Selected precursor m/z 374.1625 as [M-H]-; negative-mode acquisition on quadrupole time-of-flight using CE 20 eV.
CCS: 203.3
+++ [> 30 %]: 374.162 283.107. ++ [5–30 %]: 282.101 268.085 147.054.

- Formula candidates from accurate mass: C21H21N5O2 (+0.7 ppm), C13H22F5N5O2 (+1.1 ppm), C16H21F4N5O (+4.1 ppm), C10H27Cl2N9O2 (+8.8 ppm), C13H28F2N3O5P (-9.8 ppm); 69 CHNOPSFCl formulas within 10 ppm
- MolecularFormula: C21H21N5O2
- Determine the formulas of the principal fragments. 283.107 C14H13N5O2-; 282.101 C14H12N5O2-; 268.085 C13H10N5O2-
- What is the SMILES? COc1cc(CNc2cc(C)nc3ncnn23)ccc1OCc1ccccc1
